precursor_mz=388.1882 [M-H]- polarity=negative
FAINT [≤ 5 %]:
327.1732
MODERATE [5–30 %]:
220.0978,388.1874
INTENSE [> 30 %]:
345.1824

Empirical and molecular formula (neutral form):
C20H27N3O5
Formula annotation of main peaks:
345.1824 C19H25N2O4-; 327.1732 C19H23N2O3-; 220.0978 C12H14NO3-
Compound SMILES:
NC(=O)NC(=O)C1CCC(NC(=O)c2cccc(OCC3CCCO3)c2)CC1
Assigned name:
N-{4-[(carbamoylamino)carbonyl]cyclohexyl}-3-[(oxolan-2-yl)methoxy]benzamide
Which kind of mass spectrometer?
Bruker timsTOF Pro 2
CE:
20 eV
CCS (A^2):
194.1
